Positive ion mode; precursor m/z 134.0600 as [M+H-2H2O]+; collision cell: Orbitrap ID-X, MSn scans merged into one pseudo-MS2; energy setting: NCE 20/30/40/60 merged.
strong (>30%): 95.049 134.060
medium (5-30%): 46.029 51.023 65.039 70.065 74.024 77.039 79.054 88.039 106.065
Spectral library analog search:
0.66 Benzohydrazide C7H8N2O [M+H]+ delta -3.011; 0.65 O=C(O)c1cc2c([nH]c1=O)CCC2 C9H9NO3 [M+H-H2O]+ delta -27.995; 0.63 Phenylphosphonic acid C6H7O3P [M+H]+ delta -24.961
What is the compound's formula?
C8H11NO3
Name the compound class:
Organoheterocyclic compounds > Pyridines and derivatives > Pyridoxines
NP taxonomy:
Alkaloids; Nicotinic acid alkaloids
Name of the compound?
pyridoxine
In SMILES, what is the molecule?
Cc1ncc(CO)c(CO)c1O
